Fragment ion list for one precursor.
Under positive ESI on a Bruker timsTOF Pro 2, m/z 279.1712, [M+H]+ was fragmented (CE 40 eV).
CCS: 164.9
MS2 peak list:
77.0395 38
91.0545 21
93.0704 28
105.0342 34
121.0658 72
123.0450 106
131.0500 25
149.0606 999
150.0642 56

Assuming [M+H]+, subtracting the adduct gives 279.1712 - 1.0073 = 278.1639 Da for the neutral.
Mass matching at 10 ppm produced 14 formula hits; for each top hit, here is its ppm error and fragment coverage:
C15H22N2O3 +3.2 ppm, 96%
C13H19FN6 -5.7 ppm, 6%
C10H23ClN6O +6.2 ppm, 8%
C8H19FN8O2 +8.7 ppm, 76%
Top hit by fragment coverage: C15H22N2O3 [+3.2 ppm, RDBE 6]
Interpretation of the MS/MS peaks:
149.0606 C9H9O2+, loss of C6H14N2O
123.0450 C7H7O2+, loss of C8H16N2O
121.0658 C8H9O+, loss of C7H14N2O2
105.0342 C7H5O+, loss of C8H18N2O2
77.0395 C6H5+, loss of C9H18N2O3; phenyl
All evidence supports C15H22N2O3 with the connectivity CN1CCOC(CNCc2ccc3c(c2)OCCO3)C1.
Stereochemistry: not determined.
